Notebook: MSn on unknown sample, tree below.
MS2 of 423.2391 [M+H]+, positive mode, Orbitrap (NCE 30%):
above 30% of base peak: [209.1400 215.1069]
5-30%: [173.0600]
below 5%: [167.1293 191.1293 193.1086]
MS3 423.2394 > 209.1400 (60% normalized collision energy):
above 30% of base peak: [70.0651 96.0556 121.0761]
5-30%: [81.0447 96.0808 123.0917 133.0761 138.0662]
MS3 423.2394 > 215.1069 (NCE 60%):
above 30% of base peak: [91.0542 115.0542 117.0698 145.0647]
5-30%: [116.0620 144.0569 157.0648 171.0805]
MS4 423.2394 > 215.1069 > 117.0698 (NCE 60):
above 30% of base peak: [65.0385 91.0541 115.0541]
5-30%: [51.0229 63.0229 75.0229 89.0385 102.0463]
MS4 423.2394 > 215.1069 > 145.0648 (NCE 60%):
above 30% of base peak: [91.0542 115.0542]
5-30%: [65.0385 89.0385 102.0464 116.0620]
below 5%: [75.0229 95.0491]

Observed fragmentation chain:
C24H31N4O3+ -(C14H14O2)-> C10H17N4O+
C24H31N4O3+ -(C10H16N4O)-> C14H15O2+ -(C5H6O2)-> C9H9+
C24H31N4O3+ -(C10H16N4O)-> C14H15O2+ -(C4H6O)-> C10H9O+
Formula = C24H30N4O3
Smiles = CC(=O)Nc1cn[nH]c1C1CCCN(C(=O)Cc2coc3cc(C)c(C(C)C)cc23)C1
